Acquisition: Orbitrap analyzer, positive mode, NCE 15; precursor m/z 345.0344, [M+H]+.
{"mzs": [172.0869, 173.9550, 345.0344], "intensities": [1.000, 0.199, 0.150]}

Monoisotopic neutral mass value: 344.0273. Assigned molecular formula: C15H13BrN4O. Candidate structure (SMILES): N#Cc1cccc(N2CCC(Oc3ccncc3Br)C2)n1.
